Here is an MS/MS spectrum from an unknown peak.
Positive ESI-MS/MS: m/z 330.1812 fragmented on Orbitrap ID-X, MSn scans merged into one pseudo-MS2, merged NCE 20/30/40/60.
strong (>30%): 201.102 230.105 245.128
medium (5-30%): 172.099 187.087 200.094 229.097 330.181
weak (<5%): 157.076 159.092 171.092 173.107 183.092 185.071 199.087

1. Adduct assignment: [M+H]+
2. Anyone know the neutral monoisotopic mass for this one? 329.1739
3. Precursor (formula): C18H24N3O3+
4. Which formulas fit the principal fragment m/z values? 245.128 C14H17N2O2+, 230.105 C13H14N2O2+, 229.097 C13H13N2O2+, 201.102 C12H13N2O+, 200.094 C12H12N2O+
5. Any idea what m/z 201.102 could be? C12H13N2O+
6. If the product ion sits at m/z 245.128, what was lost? C4H7NO
7. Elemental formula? C18H23N3O3
8. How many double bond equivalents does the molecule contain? 9
9. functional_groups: methoxy, urea, benzene ring, pyridine
10. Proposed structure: COc1cc(OC)c2nc(C)c3c(c2c1)CN(C(=O)NC(C)C)C3
